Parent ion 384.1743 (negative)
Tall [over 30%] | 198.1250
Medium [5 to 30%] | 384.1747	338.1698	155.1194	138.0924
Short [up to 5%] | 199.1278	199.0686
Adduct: [M+HCOO]-
Formula: C17H23F2N3O2
Fragments: 338.1698 C17H22F2N3O2-, 198.1250 C9H16N3O2-, 155.1194 C8H15N2O-
Rdbe: 7
Smiles: O=C(CCNC(=O)NCCc1cc(F)cc(F)c1)NC1CCCC1
Instrument: Bruker timsTOF Pro 2
Collision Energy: 20 eV
Ccs: 192.0
